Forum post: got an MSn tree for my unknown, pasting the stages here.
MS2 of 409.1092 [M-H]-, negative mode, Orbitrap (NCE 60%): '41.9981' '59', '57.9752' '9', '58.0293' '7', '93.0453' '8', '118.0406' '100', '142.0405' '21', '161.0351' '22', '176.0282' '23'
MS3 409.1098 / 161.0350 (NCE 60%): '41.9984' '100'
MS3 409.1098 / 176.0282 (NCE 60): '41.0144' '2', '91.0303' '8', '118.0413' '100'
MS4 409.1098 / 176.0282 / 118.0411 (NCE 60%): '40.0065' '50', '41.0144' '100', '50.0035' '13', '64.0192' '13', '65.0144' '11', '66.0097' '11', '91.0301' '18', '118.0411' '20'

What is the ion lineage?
C19H17N6O3S-, minus C11H12N4OS gives C8H5N2O2-
C19H17N6O3S-, minus C11H11N3O3 gives C8H6N3S-, minus C2H2S gives C6H4N3-
Formula	C19H18N6O3S
Smiles	NC(=O)CCNC(=O)c1ccc(NC(=O)c2csc(Nc3ccccn3)n2)cc1
